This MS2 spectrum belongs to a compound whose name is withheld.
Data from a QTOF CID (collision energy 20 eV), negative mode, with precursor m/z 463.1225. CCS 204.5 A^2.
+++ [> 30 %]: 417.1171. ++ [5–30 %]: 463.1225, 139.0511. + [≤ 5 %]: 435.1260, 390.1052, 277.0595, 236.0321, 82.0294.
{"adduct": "[M+HCOO]-", "formula": "C20H17F3N4O3", "smiles": "Cc1noc2nc(-c3cccc(C(F)(F)F)c3)cc(C(=O)N3CC(CC(N)=O)C3)c12"}
